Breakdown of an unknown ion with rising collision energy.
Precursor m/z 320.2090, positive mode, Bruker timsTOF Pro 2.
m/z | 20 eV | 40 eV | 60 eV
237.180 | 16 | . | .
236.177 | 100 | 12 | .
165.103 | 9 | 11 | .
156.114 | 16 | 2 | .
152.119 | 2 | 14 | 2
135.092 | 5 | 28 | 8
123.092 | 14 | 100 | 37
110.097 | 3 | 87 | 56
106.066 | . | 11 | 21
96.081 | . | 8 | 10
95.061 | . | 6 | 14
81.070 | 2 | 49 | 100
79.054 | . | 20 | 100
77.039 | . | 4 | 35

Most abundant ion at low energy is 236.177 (C13H22N3O+); at high energy it is 81.070 (C6H9+).
Ionization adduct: [M+H]+. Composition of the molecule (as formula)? C16H25N5O2. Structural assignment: Cc1nc(C2(NCc3noc(C(C)(C)C)n3)CCCCC2)no1.
